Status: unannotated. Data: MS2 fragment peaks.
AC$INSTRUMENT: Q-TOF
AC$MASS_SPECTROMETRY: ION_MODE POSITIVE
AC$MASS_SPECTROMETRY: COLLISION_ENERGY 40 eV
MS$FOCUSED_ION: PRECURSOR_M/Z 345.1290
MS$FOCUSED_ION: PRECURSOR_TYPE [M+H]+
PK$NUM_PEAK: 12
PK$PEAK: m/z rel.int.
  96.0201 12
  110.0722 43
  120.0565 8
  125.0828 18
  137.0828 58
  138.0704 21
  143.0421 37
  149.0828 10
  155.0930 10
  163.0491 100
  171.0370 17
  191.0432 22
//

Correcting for [M+H]+, the parent compound comes out at 345.1290 - 1.0073 = 344.1217 Da.
Taking C13H15F3N6O2 from the 82 candidates at 10 ppm (+2.5 ppm error, RDBE 8).
Explaining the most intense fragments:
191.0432 C7H6F3N2O+, loss of C6H10N4O
155.0930 C6H11N4O+, loss of C7H5F3N2O
What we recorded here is 2-[5-methyl-3-(trifluoromethyl)-1H-pyrazol-1-yl]-N-[(2R,3S)-2-(1H-1,2,4-triazol-5-yl)oxolan-3-yl]acetamide, with formula C13H15F3N6O2 and SMILES c1(C(F)(F)F)cc(C)n(CC(=O)NC2CCOC2c2ncn[nH]2)n1.
